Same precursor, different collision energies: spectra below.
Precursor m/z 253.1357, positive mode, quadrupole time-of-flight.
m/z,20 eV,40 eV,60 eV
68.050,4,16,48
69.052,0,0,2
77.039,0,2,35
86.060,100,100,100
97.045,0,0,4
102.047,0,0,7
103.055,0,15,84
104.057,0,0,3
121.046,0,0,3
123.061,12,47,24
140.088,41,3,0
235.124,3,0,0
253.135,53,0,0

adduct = [M+H]+
fragments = 140.088 C8H11FN+, 123.061 C8H8F+, 103.055 C8H7+, 86.060 C4H8NO+, 77.039 C6H5+, 68.050 C4H6N+
formula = C13H17FN2O2
smiles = c1cccc(CCNC(=O)C2CC(O)CN2)c1F
